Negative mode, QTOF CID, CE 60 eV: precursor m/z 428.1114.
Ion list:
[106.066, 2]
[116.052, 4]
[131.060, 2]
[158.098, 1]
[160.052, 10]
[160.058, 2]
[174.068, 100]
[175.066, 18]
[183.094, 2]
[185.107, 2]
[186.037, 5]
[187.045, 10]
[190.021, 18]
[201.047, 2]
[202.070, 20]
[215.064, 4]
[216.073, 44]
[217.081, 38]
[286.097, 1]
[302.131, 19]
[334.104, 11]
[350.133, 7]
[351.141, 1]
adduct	[M-H]-
formula	C21H23N3O3S2
name	2-(N-methylmethanesulfonamido)-N-{4-[4-(propan-2-yl)phenyl]-1,3-thiazol-2-yl}benzamide
smiles	CC(C)c1ccc(-c2csc(NC(=O)c3ccccc3N(C)S(C)(=O)=O)n2)cc1
